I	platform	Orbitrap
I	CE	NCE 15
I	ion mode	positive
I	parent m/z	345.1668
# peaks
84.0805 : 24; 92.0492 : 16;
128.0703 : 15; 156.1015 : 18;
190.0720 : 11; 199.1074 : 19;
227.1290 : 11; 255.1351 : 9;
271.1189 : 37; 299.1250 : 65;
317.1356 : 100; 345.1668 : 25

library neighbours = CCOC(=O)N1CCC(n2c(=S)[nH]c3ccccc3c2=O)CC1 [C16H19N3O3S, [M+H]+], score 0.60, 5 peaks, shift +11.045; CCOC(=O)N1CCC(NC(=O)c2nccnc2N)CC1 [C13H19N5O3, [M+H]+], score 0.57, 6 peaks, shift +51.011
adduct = [M+H]+
formula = C16H20N6O3
diagnostic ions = 84.0805 = tetrahydropyridinium (piperidine type)
groups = amide, carbamate, benzene ring, piperidine
smiles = CCOC(=O)N1CCC(NC(=O)c2nnn(-c3ccccc3)n2)CC1
